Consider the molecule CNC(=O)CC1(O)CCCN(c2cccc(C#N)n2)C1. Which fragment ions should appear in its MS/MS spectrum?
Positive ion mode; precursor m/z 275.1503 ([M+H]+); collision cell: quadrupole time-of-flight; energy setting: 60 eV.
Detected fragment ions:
76.0187, 15 C5H2N+
77.0393, 31
78.0345, 5 C5H4N+
79.0549, 13 C6H7+
80.0499, 8 C5H6N+
94.0659, 15 C6H8N+
103.0295, 100 C6H3N2+
105.0452, 12 C6H5N2+
120.0563, 10 C6H6N3+
121.0400, 5
130.0403, 7 C7H4N3+
132.0560, 30 C7H6N3+
142.0532, 10 C9H6N2+
143.0585, 8
144.0573, 6 C8H6N3+
155.0611, 6 C10H7N2+
156.0582, 18 C9H6N3+
170.0720, 16 C10H8N3+
182.0717, 35 C11H8N3+
198.1031, 15 C12H12N3+
Collision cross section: 160.7
